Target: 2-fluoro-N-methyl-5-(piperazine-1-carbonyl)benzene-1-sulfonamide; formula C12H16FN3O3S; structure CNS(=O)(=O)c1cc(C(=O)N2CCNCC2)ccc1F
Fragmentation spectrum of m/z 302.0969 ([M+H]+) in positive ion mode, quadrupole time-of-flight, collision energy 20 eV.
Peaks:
216.013 999 C8H7FNO3S+
302.097 667 C12H17FN3O3S+
259.056 167 C10H12FN2O3S+
218.010 55
85.076 28 C4H9N2+
CCS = 177.1
